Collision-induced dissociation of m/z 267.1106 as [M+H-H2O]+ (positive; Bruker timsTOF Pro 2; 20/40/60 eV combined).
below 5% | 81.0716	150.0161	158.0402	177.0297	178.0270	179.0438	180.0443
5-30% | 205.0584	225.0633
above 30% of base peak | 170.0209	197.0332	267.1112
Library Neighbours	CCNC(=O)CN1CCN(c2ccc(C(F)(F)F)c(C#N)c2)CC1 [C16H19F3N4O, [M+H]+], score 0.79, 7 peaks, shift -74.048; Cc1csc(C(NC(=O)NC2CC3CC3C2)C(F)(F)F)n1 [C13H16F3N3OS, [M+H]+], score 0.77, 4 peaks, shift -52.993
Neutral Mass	284.1136
Formula	C14H15F3N2O
Smiles	CC1CCN(c2cc(C#N)ccc2C(F)(F)F)CC1O
